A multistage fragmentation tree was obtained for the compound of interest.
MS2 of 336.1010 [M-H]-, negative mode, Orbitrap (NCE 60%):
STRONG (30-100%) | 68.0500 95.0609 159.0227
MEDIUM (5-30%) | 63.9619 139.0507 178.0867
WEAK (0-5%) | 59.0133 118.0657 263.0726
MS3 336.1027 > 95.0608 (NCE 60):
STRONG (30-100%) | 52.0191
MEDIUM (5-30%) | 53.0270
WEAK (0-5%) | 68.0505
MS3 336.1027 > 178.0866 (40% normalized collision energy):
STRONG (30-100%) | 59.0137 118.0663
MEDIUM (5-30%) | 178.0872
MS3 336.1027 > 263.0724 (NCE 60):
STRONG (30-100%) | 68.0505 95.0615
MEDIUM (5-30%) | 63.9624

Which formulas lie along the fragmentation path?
C15H18N3O4S- -(C10H11NO4S)-> C5H7N2-
C15H18N3O4S- -(C5H6N2O2S)-> C10H12NO2-
C15H18N3O4S- -(C3H5O2)-> C12H13N3O2S-
Question: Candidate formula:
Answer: C15H19N3O4S
Question: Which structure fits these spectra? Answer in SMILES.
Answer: Cc1cnn(C)c1S(=O)(=O)Nc1ccc(CCCC(=O)O)cc1
